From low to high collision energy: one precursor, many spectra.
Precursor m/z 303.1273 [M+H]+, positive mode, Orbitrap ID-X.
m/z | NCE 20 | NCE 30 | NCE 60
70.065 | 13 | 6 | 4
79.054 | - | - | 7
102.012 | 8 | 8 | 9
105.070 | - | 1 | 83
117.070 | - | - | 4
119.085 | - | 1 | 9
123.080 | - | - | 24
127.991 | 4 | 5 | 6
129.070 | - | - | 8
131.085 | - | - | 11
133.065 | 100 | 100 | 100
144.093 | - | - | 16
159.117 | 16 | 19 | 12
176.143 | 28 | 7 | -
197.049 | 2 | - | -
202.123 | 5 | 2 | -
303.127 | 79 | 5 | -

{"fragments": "176.143 C12H18N+; 159.117 C12H15+; 144.093 C11H12+; 131.085 C10H11+; 105.070 C8H9+; 70.065 C4H8N+", "formula": "C15H18N4OS", "smiles": "Cc1ccc(C)c(C2CCCN2C(=O)Nc2cnns2)c1"}
